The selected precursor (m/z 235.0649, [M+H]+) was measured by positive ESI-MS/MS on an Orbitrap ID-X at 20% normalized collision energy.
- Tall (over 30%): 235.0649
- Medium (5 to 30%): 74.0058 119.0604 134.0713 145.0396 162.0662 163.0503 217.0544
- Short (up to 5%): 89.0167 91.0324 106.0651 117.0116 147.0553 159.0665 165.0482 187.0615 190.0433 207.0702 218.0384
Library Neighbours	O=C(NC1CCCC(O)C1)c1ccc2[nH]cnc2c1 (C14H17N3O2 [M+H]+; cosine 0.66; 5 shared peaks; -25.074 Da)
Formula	C10H10N4OS
Fragments	218.0384 C10H8N3OS+; 217.0544 C10H9N4S+; 187.0615 C9H7N4O+
Smiles	CSc1nc(=O)c(-c2ccccc2N)n[nH]1
